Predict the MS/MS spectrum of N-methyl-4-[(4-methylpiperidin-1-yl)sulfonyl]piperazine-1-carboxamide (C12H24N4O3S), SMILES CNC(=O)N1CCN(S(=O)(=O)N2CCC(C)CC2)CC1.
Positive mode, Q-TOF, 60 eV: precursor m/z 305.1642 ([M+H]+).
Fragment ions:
30-100%: 83.060 [C4H7N2+] 85.076 [C4H9N2+] 100.113 [C6H14N+]. 5-30%: 68.049 [C4H6N+] 84.069 [C4H8N2+] 84.082 [C5H10N+] 98.097 [C6H12N+] 149.040. 0-5%: 69.057 [C4H7N+] 69.070 [C5H9+] 82.065 [C5H8N+] 96.081 [C6H10N+].
